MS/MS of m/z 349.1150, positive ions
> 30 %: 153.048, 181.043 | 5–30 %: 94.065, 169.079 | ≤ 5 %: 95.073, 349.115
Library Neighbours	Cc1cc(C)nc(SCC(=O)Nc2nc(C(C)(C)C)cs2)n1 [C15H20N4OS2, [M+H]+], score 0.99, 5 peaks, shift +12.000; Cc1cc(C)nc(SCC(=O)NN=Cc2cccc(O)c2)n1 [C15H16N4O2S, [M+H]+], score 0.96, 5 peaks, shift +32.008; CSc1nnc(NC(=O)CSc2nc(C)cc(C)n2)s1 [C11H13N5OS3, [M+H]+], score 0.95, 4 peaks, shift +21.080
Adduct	[M+H]+
Candidate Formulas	C16H20N4OS2 (-0.4 ppm), C18H21ClN2OS (+4.1 ppm), C24H13FN2 (+4.2 ppm), C20H19ClF2O (-4.4 ppm); 49 CHNOPSFCl formulas within 5 ppm
Formula	C16H20N4OS2
Fragments	181.043 C8H9N2OS+, 169.079 C8H13N2S+, 153.048 C7H9N2S+
Smiles	Cc1cc(C)nc(SCC(=O)Nc2nc3c(s2)CC(C)CC3)n1
Instrument	Orbitrap ID-X
Collision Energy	merged NCE 15/20/60
